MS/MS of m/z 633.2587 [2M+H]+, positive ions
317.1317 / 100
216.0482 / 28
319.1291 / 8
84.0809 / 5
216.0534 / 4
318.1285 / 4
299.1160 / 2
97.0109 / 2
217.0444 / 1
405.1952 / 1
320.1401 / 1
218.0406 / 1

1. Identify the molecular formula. C17H20N2O2S
2. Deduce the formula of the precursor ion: C34H41N4O4S2+
3. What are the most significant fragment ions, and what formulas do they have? 317.1317 C17H21N2O2S+; 216.0482 C12H10NOS+; 84.0809 C5H10N+
4. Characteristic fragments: 84.0809 = tetrahydropyridinium (piperidine type)
5. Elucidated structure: O=C(c1cccc(NCc2ccsc2)c1)N1CCCC(O)C1
6. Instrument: Bruker timsTOF Pro 2
7. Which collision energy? 40 eV
8. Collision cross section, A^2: 242.4
